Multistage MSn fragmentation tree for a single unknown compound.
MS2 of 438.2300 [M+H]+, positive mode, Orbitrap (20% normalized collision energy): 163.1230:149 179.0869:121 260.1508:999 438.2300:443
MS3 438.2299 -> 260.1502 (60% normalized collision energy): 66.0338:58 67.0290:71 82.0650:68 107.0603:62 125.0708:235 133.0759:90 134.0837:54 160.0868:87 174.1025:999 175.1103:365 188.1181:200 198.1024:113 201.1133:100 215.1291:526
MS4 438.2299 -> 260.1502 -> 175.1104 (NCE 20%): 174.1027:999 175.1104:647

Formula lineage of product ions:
C24H29FN5O2+ -(C11H11FO)-> C13H18N5O+
1. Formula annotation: C24H28FN5O2
2. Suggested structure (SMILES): n1c(C)cc(C)nc1-n1nc(C)c(CC(=O)NC2(c3ccc(F)cc3)CCOCC2)c1C
